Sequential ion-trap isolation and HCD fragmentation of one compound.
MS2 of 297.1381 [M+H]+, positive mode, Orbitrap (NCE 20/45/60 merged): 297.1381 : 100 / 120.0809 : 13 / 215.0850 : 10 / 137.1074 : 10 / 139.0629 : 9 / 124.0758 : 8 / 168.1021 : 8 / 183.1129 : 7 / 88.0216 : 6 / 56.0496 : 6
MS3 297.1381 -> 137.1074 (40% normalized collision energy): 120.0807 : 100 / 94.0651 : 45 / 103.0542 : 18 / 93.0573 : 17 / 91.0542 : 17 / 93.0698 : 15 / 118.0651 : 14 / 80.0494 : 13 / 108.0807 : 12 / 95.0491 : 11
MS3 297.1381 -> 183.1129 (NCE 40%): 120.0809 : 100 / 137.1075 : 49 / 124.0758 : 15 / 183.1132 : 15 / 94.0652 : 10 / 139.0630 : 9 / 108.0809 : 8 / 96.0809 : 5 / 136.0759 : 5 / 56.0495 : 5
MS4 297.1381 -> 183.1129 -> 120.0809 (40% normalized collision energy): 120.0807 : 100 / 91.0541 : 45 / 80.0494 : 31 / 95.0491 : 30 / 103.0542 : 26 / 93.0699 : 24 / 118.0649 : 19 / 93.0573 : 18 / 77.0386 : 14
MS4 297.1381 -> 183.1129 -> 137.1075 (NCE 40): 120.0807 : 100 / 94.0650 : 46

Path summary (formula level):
C13H21N4O2S+ -(C5H8N2O2S)-> C8H13N2+
C13H21N4O2S+ -(C4H6N2S)-> C9H15N2O2+ -(CH5NO2)-> C8H10N+
C13H21N4O2S+ -(C4H6N2S)-> C9H15N2O2+ -(CH2O2)-> C8H13N2+
Q: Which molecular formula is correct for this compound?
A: C13H20N4O2S
Q: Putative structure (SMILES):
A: CCc1nsc(N2CCC3(CC2)CC(O)CNC3=O)n1
